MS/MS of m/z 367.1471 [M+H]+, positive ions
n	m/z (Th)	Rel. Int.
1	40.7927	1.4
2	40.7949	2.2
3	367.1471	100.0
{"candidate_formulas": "C19H24FO4P (+0.5 ppm), C21H22N2O2S (-1.0 ppm), C13H24ClFN6OS (-1.8 ppm), C23H23ClO2 (+3.2 ppm); 46 CHNOPSFCl formulas within 5 ppm", "formula": "C21H22N2O2S", "instrument": "Orbitrap ID-X", "collision_energy": "NCE 20"}
